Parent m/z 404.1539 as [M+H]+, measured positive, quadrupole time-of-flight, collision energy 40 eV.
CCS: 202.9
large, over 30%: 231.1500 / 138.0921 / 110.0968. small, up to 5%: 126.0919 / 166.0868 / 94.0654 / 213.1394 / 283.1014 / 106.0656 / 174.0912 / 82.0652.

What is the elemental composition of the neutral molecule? C21H23ClFN3O2. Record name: 1-{1-[(2-chloro-4-fluorophenyl)carbamoyl]ethyl}-N-phenylpiperidine-4-carboxamide. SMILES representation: CC(C(=O)Nc1ccc(F)cc1Cl)N1CCC(C(=O)Nc2ccccc2)CC1.
